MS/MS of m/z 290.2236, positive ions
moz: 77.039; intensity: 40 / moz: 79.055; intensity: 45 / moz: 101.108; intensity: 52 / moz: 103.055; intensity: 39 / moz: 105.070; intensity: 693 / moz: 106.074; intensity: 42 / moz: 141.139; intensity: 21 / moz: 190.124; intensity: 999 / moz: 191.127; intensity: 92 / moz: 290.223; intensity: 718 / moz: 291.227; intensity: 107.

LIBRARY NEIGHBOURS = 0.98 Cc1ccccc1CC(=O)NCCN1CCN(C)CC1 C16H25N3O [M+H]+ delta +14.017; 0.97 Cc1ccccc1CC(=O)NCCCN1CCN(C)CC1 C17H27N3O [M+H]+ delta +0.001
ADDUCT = [M+H]+
NEUTRAL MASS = 289.2154
CANDIDATE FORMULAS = C15H32NO2P (-2.6 ppm), C17H27N3O (+3.2 ppm), C10H24FN9 (+8.5 ppm), C14H31N3OS (-8.5 ppm); 6 CHNOPSFCl formulas within 10 ppm
FORMULA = C17H27N3O
FRAGMENTS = 190.124 C12H16NO+, 105.070 C8H9+, 103.055 C8H7+, 101.108 C5H13N2+, 79.055 C6H7+, 77.039 C6H5+
DIAGNOSTIC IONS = 77.039 = phenyl
GROUPS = amide; tertiary amine; benzene ring; piperazine
SMILES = Cc1ccc(CC(=O)NCC(C)N2CCN(C)CC2)cc1
INSTRUMENT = Bruker timsTOF Pro 2
COLLISION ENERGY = stepped 20/40/60 eV
CCS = 173.8
